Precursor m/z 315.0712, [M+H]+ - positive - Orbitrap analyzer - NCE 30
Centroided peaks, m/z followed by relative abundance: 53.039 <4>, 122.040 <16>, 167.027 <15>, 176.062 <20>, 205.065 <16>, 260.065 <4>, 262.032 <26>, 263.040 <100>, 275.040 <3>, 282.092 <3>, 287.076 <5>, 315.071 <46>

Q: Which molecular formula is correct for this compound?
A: C15H11FN4OS
Q: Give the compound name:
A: 3-(but-2-yn-1-ylsulfanyl)-7-(4-fluorophenyl)-7H,8H-[1,2,4]triazolo[4,3-a]pyrazin-8-one
Q: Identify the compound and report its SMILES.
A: c1cc(F)ccc1-n1ccn2c(SCC#CC)nnc2c1=O
